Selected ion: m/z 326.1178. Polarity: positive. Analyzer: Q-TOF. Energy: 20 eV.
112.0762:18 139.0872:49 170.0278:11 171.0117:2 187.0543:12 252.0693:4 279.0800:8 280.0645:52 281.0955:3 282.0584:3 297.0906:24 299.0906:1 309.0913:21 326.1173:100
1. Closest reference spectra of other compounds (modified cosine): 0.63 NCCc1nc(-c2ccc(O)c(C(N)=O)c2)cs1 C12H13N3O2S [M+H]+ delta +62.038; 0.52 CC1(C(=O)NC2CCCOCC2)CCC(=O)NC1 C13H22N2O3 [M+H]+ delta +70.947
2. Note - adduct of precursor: [M+H]+
3. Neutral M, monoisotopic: 325.1096
4. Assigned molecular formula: C14H19N3O4S
5. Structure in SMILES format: CC1(C(=O)NCc2ccccc2S(N)(=O)=O)CCC(=O)NC1
